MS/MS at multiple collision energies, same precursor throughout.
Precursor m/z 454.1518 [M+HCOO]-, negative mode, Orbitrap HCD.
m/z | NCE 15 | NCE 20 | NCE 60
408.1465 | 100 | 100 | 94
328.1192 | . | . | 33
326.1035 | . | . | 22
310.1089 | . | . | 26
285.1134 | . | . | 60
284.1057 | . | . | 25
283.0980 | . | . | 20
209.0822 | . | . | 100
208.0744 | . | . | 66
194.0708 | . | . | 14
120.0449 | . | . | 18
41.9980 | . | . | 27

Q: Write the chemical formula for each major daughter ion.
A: 408.1465 C24H18N5O2-, 328.1192 C19H14N5O-, 326.1035 C19H12N5O-, 120.0449 C7H6NO-, 41.9980 CNO-
Q: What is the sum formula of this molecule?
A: C24H19N5O2
Q: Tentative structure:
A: O=C(NCc1ccco1)c1cccc(Nc2c(-c3ccccc3)nc3cnccn23)c1
Q: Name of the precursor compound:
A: N-[(FURAN-2-YL)METHYL]-3-({2-PHENYLIMIDAZO[1,2-A]PYRAZIN-3-YL}AMINO)BENZAMIDE
